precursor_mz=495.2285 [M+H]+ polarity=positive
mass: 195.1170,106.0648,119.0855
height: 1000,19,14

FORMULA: C31H30N2O4
FRAGMENTS: 195.1170 C15H15+
SMILES: Cc1ccc(C(NC(=O)Cc2ccc3oc(C(O)c4c(C)noc4C)cc3c2)c2ccccc2)c(C)c1
INSTRUMENT: Orbitrap ID-X
COLLISION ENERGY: 20% (normalized)
